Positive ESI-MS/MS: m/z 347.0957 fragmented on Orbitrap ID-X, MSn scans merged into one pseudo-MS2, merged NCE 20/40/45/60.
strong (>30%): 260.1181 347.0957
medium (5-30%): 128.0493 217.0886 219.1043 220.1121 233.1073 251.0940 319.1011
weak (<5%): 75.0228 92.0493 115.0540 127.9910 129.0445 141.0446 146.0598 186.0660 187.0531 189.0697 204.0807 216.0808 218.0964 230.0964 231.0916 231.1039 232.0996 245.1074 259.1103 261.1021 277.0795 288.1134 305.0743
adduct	[M+H]+
formula	C19H14N4OS
smiles	c1c(-c2ccccc2C)nc2ccccc2c1C(=O)Nc1nncs1
